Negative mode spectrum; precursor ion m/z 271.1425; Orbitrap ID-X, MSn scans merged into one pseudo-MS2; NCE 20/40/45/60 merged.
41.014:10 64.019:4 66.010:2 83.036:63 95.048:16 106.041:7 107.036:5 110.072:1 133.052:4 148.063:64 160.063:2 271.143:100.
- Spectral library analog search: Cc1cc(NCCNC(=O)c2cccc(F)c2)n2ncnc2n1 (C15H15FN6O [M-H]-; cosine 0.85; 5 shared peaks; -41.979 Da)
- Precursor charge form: [M-H]-
- What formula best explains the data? C12H16N8
- Report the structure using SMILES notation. Cc1cc(NCCc2nnc(C)n2C)n2ncnc2n1
